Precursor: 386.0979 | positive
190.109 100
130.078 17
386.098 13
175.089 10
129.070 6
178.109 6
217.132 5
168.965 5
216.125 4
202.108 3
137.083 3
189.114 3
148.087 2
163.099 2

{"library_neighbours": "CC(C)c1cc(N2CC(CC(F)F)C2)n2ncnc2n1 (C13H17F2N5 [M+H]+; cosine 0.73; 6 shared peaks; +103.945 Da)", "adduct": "[M+H]+", "formula": "C18H20BrN5", "precursor_ion": "C18H21BrN5+", "smiles": "C(C)(C)c1cc(N2CC(Cc3ccccc3Br)C2)n2ncnc2n1", "name": "3-[(2-bromophenyl)methyl]-1-[5-(propan-2-yl)-[1,2,4]triazolo[1,5-a]pyrimidin-7-yl]azetidine", "instrument": "Bruker timsTOF Pro 2", "collision_energy": "40 eV", "ccs": "185.5"}
